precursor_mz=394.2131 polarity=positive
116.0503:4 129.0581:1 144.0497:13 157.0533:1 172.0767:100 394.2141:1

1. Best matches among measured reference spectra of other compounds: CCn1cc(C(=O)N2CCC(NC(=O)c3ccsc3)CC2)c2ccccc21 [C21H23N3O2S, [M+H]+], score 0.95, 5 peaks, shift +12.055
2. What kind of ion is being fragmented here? [M+H]+
3. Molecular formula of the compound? C23H27N3O3
4. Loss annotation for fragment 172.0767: C12H18N2O2
5. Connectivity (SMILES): CCn1cc(C(=O)N2CCC(NC(=O)c3cc(C)oc3C)CC2)c2ccccc21
6. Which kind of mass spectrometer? Bruker timsTOF Pro 2
7. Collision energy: stepped 20/40/60 eV
8. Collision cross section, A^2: 203.7
